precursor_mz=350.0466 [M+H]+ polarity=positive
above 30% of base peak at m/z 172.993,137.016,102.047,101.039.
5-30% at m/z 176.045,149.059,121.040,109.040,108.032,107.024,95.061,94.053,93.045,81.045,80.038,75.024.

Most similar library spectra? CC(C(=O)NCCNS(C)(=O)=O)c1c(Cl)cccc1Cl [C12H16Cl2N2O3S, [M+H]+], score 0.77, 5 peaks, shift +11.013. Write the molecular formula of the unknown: C16H13Cl2N3O2. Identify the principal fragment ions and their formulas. 172.993 C8H7Cl2+, 137.016 C8H6Cl+, 102.047 C8H6+. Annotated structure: o1nc(C)c2cc(NC(=O)C(C)c3ccc(Cl)c(Cl)c3)cnc12. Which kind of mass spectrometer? Bruker timsTOF Pro 2. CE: 60 eV. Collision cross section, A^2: 184.9.
